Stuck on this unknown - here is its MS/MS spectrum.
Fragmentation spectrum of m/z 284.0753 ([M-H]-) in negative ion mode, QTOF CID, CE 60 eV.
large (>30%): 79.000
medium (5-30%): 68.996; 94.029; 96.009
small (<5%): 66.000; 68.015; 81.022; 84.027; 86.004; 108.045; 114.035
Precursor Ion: C10H13F3NO5-
Fragments: 96.009 C4H2NO2-, 94.029 C5H4NO-, 81.022 C4H3NO-, 79.000 C2HF2O-, 68.996 CF3-
Formula: C10H14F3NO5
Rdbe: 3
Groups: carboxylic acid, amide, morpholine, trifluoromethyl
Smiles: O=C(COCC(F)(F)F)N1CCOCC1CC(=O)O
